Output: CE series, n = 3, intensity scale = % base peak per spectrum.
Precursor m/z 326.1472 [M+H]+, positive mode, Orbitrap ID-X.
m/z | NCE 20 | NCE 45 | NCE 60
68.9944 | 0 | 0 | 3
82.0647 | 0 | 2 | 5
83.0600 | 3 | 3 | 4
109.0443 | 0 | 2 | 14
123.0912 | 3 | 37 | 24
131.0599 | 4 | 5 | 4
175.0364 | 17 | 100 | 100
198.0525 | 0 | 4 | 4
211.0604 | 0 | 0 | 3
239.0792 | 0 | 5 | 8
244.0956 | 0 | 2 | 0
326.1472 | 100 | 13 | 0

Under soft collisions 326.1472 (C16H19F3N3O+) leads; under hard collisions 175.0364 (C8H6F3O+) leads.
1. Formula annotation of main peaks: 175.0364 C8H6F3O+, 123.0912 C7H11N2+
2. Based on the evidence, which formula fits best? C16H18F3N3O
3. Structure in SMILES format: Cc1nccn1CC1CN(Cc2ccc(OC(F)(F)F)cc2)C1
